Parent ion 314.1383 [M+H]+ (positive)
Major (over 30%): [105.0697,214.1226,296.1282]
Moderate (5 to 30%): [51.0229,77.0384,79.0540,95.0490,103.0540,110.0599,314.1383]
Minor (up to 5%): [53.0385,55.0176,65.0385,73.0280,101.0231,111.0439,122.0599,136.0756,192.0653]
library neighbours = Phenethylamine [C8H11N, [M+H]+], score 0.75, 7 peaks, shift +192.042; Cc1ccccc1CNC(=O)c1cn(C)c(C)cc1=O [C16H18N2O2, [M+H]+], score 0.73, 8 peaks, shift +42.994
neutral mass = 313.1314
candidate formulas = C18H19NO4 (-1.2 ppm), C12H20N5O3P (+2.1 ppm), C19H20FNS (+3.1 ppm); 21 CHNOPSFCl formulas within 5 ppm
formula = C18H19NO4
groups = carboxylic acid; amide; benzene ring
smiles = O=C(O)CCC(=O)Nc1cccc(OCCc2ccccc2)c1
name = 4-oxo-4-[3-(2-phenylethoxy)anilino]butanoic acid
instrument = Orbitrap ID-X, MSn scans merged into one pseudo-MS2
collision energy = stepped or merged NCE 15/20/40/60
